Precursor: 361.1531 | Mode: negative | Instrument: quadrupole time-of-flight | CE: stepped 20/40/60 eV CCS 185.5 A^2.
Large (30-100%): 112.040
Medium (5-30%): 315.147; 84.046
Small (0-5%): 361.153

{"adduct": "[M+HCOO]-", "candidate_formulas": "C15H25ClN2O3 (-1.5 ppm), C16H20N4O3 (+4.3 ppm), C13H21F5N2O (-7.9 ppm); 36 CHNOPSFCl formulas within 10 ppm", "formula": "C16H20N4O3", "fragments": "315.147 C16H19N4O3-, 112.040 C5H6NO2-, 84.046 C4H6NO-", "groups": "amide; lactam; pyridine", "name": "N-methyl-1-[1-(5-methylpyridine-3-carbonyl)azetidin-3-yl]-5-oxopyrrolidine-3-carboxamide", "smiles": "CNC(=O)C1CC(=O)N(C2CN(C(=O)c3cncc(C)c3)C2)C1"}
